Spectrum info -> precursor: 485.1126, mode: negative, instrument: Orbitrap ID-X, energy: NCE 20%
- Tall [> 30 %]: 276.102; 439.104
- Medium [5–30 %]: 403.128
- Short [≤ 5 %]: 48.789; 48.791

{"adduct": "[M+HCOO]-", "formula": "C23H21ClN2O5", "name": "RSL3", "smiles": "COC(=O)c1ccc(C2c3[nH]c4ccccc4c3CC(C(=O)OC)N2C(=O)CCl)cc1"}
